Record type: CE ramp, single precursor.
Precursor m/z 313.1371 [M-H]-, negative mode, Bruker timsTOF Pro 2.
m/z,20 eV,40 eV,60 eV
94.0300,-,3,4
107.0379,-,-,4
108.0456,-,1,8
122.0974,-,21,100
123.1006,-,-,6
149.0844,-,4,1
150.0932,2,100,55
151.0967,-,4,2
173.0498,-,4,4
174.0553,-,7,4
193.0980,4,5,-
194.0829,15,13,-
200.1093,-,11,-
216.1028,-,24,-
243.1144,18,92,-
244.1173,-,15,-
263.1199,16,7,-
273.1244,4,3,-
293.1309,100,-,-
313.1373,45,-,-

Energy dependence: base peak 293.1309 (C15H18FN2O3-) at low CE -> 122.0974 (C8H12N-) at high CE.
For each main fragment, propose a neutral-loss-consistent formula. 293.1309 C15H18FN2O3-, 263.1199 C14H16FN2O2-, 243.1144 C14H15N2O2-, 216.1028 C13H14NO2-, 122.0974 C8H12N-. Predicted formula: C15H20F2N2O3. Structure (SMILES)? CC(C)Cc1cc(C(=O)N2CC(F)(F)CC2CO)cc(O)n1.
